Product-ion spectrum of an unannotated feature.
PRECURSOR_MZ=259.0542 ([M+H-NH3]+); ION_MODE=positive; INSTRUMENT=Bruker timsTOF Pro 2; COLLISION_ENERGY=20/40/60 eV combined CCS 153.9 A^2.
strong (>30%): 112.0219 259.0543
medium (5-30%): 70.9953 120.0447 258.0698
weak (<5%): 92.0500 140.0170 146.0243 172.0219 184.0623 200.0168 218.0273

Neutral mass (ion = [M+H-NH3]+): 259.0542 + 16.0193 = 275.0735 Da.
Considering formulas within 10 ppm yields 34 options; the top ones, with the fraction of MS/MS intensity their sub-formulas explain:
C10H14FN3O3S -1.9 ppm, 84%
C13H13N3O2S +2.3 ppm, 91%
C8H14ClN7S +5.4 ppm, 75%
C8H13F4N3OS +7.0 ppm, 72%
C10H17N3O2S2 -10.0 ppm, 82%
Best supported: C13H13N3O2S, mass error +2.3 ppm, RDBE 9.
The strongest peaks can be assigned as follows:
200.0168 C11H6NOS+, loss of C2H5NO
120.0447 C7H6NO+, loss of C6H5NOS
112.0219 C5H6NS+, loss of C8H5NO2
92.0500 C6H6N+, loss of C7H5NO2S
Structural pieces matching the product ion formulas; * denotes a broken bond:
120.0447 *c1ccccc1C(N)=O
112.0219 *Cc1csc(C)n1
92.0500 *Nc1ccccc1*
Assigned: 2-[2-(2-methyl-1,3-thiazol-4-yl)acetamido]benzamide / C13H13N3O2S / Cc1nc(CC(=O)Nc2ccccc2C(N)=O)cs1
